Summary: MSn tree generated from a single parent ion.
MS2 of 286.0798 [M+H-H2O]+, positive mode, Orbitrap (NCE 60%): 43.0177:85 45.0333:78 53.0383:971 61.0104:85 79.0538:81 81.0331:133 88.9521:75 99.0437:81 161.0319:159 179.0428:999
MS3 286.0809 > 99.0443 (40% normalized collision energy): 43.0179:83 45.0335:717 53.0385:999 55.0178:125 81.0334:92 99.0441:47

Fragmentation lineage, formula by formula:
C12H11F3N3O2+ -(C7H4F3N3)-> C5H7O2+
Based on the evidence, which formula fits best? C12H12F3N3O3. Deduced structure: Cc1cc(C(F)(F)F)nc(C(=O)NCC2(C(=O)O)CC2)n1.
